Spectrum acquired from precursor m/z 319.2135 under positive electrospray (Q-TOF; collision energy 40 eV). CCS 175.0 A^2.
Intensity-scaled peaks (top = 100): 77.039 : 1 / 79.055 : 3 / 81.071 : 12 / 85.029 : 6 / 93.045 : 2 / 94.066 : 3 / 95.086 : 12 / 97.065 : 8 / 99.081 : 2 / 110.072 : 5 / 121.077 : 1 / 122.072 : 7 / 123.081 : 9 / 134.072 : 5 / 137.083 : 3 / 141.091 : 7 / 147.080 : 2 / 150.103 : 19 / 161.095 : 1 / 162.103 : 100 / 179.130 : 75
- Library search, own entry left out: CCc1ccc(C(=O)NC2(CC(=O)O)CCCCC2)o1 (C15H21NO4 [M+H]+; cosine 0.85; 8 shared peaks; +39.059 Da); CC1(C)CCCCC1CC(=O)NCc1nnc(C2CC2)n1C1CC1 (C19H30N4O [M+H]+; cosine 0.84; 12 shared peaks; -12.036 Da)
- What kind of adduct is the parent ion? [M+H]+
- Elemental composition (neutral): C17H26N4O2
- Which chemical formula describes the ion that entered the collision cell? C17H27N4O2+
- Main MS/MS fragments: 179.130 C9H15N4+, 162.103 C9H12N3+, 150.103 C8H12N3+, 123.081 C8H11O+, 122.072 C6H8N3+, 97.065 C6H9O+, 95.086 C7H11+, 81.071 C6H9+
- 2D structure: O=C(CCC1CCCCO1)NCc1nnc(C2CC2)n1C1CC1
- Identified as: N-[(4,5-dicyclopropyl-4H-1,2,4-triazol-3-yl)methyl]-3-(oxan-2-yl)propanamide
